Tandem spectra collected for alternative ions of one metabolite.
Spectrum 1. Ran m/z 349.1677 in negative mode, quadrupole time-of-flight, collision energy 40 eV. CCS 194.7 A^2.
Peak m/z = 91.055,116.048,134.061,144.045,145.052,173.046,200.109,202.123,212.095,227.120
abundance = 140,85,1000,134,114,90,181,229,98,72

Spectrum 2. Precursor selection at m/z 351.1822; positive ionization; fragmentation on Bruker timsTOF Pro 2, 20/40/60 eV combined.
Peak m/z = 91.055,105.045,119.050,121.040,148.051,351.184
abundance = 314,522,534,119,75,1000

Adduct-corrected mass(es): 350.1750 from 349.1677 as [M-H]-; 350.1749 from 351.1822 as [M+H]+.
{"formula": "C20H22N4O2", "fragments": "from the [M+H]+ precursor, 148.051 C7H6N3O+; 119.050 C8H7O+; 91.055 C7H7+", "smiles": "c1(C(=O)NC(CC(C)C)c2nc(-c3ccncc3)no2)ccccc1C"}
